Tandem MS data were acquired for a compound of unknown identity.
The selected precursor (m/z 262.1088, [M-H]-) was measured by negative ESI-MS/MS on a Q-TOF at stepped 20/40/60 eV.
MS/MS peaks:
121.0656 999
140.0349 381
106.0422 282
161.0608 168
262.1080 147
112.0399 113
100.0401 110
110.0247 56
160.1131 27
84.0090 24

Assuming [M-H]-, subtracting the adduct gives 262.1088 + 1.0073 = 263.1161 Da for the neutral.
10 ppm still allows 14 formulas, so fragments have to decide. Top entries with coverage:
C14H17NO4 +1.2 ppm, 100%
C11H18FNO5 -3.1 ppm, 91%
C9H18ClN5O2 +4.5 ppm, 81%
C8H18N5O3P +5.1 ppm, 100%
C7H14FN7O3 +7.1 ppm, 100%
Equal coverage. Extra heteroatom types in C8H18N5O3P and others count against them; C14H17NO4 stands (+1.2 ppm, RDBE 7).
Fragment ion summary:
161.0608 C10H9O2-, loss of C4H7NO2
140.0349 C6H6NO3-, loss of C8H10O
121.0656 C8H9O-, loss of C6H7NO3
112.0399 C5H6NO2-, loss of C9H10O2
106.0422 C7H6O-, loss of C7H10NO3
Assign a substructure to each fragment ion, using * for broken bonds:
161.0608 *C(=O)COc1ccccc1CC
140.0349 *CC(=O)NC1(C(=O)O)CC1
121.0656 *Oc1ccccc1CC
These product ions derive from CCc1ccccc1OCC(=O)NC1(C(=O)O)CC1, molecular formula C14H17NO4.
Some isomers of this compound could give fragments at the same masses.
